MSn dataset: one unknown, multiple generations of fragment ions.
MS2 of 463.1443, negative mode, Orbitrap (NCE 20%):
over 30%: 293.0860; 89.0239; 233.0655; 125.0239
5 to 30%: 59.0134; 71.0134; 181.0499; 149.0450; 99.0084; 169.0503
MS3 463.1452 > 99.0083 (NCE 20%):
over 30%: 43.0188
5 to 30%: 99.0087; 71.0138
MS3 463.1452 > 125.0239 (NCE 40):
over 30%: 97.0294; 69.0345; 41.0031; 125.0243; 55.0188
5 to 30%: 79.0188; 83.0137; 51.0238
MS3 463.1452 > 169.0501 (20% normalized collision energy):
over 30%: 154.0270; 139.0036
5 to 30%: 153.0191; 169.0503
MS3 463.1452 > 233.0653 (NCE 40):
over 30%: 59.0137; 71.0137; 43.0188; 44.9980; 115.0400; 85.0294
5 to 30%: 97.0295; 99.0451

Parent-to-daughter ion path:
C19H27O13- -(C15H24O10)-> C4H3O3-
C19H27O13- -(C13H22O10)-> C6H5O3-
C19H27O13- -(C11H18O9)-> C8H9O4-
C19H27O13- -(C10H14O6)-> C9H13O7-
- By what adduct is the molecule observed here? [M-H]-
- Candidate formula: C19H28O13
- In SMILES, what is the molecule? COc1cc(OC2OC(COC3OCC(O)(CO)C3O)C(O)C(O)C2O)cc(OC)c1O
